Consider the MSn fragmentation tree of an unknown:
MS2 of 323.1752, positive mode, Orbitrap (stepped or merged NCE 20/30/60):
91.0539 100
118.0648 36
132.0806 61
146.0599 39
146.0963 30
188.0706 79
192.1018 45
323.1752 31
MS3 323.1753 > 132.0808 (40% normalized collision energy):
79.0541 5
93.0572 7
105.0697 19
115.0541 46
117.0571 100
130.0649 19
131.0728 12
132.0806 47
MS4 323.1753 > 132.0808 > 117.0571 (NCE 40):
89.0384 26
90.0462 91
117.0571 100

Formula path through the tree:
C20H23N2O2+ -(C11H13NO2)-> C9H10N+ -(CH3)-> C8H7N+
{"adduct": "[M+H]+", "formula": "C20H22N2O2", "name": "N-(2-phenylpropyl)tryptophan", "smiles": "CC(CNC(Cc1c[nH]c2ccccc12)C(=O)O)c1ccccc1"}
